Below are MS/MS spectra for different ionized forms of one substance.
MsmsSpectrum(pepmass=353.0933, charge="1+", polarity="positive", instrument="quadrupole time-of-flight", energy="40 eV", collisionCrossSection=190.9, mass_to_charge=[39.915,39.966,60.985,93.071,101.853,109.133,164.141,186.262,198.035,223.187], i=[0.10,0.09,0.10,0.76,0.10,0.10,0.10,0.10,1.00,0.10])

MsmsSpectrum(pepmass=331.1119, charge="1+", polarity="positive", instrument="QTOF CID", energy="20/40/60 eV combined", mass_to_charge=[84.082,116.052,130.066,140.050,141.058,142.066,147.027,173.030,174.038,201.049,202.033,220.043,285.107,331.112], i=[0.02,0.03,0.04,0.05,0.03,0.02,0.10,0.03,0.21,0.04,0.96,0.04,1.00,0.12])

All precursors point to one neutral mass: 330.1041 from 353.0933 as [M+Na]+; 330.1046 from 331.1119 as [M+H]+.
MolecularFormula:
C17H18N2O3S
Fragmentation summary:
from the [M+H]+ precursor, 285.107 C16H17N2OS+, 202.033 C11H8NOS+, 201.049 C11H9N2S+, 174.038 C10H8NS+, 173.030 C10H7NS+
Can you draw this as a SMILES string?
Cc1ccccc1-c1nc(C(=O)NC2(C(=O)O)CCCC2)cs1
